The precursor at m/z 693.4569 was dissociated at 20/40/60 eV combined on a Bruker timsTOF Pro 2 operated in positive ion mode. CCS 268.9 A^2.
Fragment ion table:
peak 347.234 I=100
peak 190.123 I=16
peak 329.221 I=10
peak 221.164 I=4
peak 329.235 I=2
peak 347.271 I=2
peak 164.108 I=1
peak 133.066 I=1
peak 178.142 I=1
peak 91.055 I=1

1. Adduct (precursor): [2M+H]+
2. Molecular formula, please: C20H30N2O3
3. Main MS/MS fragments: 347.234 C20H31N2O3+; 329.221 C20H29N2O2+; 190.123 C12H16NO+
4. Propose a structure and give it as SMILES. CN(CC1OCCN(C)C1c1ccccc1)C(=O)C1CCC(O)CC1
